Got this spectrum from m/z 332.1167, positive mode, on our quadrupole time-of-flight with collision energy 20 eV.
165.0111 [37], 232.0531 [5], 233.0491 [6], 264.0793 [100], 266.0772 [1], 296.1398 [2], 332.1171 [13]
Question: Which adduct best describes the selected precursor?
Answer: [M+H]+
Question: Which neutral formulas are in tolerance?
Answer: C17H18ClN3O2 (+2.0 ppm), C13H11F2N9 (-3.4 ppm), C23H13N3 (-4.6 ppm), C10H12F3N9O (-6.8 ppm), C11H25NO6S2 (-8.8 ppm); 58 CHNOPSFCl formulas within 10 ppm
Question: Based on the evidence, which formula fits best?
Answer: C17H18ClN3O2
Question: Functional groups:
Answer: methoxy; tertiary amine; benzene ring; pyrrolidine; furan; imidazole; aryl chloride
Question: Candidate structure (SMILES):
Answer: COC1CC(c2ncc[nH]2)N(Cc2c(Cl)oc3ccccc23)C1
